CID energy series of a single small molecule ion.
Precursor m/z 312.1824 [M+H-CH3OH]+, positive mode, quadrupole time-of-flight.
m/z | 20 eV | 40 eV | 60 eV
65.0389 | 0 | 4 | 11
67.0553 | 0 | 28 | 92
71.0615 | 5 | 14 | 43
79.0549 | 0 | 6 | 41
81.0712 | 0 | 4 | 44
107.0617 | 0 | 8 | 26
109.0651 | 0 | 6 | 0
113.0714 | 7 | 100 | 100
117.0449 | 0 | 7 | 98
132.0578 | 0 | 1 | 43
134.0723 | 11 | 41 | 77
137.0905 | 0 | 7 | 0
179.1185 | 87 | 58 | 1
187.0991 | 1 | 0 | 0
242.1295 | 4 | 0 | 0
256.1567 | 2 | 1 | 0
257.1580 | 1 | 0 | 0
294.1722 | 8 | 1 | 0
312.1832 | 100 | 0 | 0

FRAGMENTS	134.0723 C7H8N3+, 132.0578 C7H6N3+, 117.0449 C7H5N2+, 107.0617 C6H7N2+, 81.0712 C6H9+, 71.0615 C3H7N2+, 67.0553 C5H7+
FORMULA	C18H25N5O2
SMILES	c1c(NC(=O)CCc2nc(C3CC3)no2)n[nH]c1C1CCCCCC1
NAME	N-(5-cycloheptyl-1H-pyrazol-3-yl)-3-(3-cyclopropyl-1,2,4-oxadiazol-5-yl)propanamide
